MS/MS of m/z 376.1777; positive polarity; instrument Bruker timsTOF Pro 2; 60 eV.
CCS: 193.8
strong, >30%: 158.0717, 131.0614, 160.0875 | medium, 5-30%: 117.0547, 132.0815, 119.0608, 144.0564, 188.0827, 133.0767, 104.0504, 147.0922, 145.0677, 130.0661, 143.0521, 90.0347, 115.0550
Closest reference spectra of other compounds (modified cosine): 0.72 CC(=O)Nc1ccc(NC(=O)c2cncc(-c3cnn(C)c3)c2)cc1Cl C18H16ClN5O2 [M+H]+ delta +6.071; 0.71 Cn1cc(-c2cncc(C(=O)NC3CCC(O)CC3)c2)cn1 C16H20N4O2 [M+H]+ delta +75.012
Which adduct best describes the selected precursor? [M+H]+
Neutral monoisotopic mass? 375.1695
Give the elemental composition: C21H21N5O2
Can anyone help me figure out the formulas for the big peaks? 160.0875 C9H10N3+, 158.0717 C9H8N3+, 131.0614 C8H7N2+
Which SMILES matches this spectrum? O=C(c1cncc(-c2cnn(C)c2)c1)N1CCc2c(cccc2NC(C)=O)C1
